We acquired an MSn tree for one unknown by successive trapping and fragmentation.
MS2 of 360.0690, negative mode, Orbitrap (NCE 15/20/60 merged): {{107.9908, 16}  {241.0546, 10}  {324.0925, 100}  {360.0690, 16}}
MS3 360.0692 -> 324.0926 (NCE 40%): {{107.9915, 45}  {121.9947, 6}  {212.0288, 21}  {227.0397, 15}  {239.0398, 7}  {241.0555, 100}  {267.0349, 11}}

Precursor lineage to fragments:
C16H15ClN5OS- -(ClH)-> C16H14N5OS-
adduct: [M+Cl]-
formula: C16H15N5OS
smiles: O=C(CNc1nc(-c2ccccn2)nc2sccc12)NC1CC1
